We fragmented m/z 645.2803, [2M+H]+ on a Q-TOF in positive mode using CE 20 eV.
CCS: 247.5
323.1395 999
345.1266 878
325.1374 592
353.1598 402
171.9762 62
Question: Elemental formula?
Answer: C16H22N2O3S
